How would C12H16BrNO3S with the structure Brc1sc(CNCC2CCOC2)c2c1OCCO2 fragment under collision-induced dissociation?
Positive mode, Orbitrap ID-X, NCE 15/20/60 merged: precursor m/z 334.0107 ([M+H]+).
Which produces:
+++ (above 30% of base peak): m/z 232.9267 [C7H6BrO2S+]
++ (5-30%): m/z 81.0334 [C5H5O+] / 97.0106 [C5H5S+] / 109.0283 / 122.8898 / 126.0133 [C6H6OS+] / 153.0004 [C7H5O2S+] / 176.9005 [C4H2BrOS+]
+ (below 5%): m/z 53.0386 [C4H5+] / 98.0184 [C5H6S+] / 148.9054 [C3H2BrS+] / 206.9111 [C5H4BrO2S+]
